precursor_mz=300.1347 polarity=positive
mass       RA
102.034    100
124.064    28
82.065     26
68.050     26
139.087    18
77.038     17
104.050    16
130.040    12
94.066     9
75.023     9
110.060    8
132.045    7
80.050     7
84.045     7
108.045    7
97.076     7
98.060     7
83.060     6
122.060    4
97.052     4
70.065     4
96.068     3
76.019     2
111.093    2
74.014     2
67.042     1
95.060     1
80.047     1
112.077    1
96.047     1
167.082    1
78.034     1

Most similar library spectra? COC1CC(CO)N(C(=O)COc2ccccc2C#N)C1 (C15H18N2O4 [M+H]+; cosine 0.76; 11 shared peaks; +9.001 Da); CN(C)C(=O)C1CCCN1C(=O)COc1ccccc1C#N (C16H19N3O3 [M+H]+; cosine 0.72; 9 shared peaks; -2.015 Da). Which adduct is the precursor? [M+H]+. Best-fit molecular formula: C16H17N3O3. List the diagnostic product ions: 77.038 = phenyl. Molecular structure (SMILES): Cc1noc(C)c1CN(C)C(=O)COc1cccc(C#N)c1. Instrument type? Bruker timsTOF Pro 2. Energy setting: 60 eV. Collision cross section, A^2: 158.4.
